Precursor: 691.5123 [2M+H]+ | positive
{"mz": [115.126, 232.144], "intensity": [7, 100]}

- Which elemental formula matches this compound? C19H31N5O
- Identify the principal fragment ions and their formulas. 232.144 C13H18N3O+
- Annotated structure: C1CCCC(C)N1c1ncc(NC(=O)NCC2CCCNC2)cc1C
- What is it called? 3-[5-methyl-6-(2-methylpiperidin-1-yl)pyridin-3-yl]-1-[(piperidin-3-yl)methyl]urea
- Instrument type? Bruker timsTOF Pro 2
- CE: 60 eV
- Collision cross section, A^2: 268.9
